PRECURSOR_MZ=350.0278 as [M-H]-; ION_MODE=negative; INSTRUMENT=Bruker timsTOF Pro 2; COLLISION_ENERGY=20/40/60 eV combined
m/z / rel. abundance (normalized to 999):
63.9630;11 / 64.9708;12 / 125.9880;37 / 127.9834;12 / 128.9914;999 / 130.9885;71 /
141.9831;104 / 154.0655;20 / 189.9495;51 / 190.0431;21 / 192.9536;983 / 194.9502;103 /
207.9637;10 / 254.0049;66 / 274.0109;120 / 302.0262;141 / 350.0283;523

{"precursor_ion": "C13H14ClFNO5S-", "fragments": "302.0262 C12H13ClNO4S-; 274.0109 C11H10ClFNO2S-; 254.0049 C11H9ClNO2S-; 192.9536 C6H3ClFO2S-; 128.9914 C6H3ClF-", "formula": "C13H15ClFNO5S", "rdbe": "6", "smiles": "COCC1(C(=O)O)CCCN1S(=O)(=O)c1cccc(Cl)c1F"}
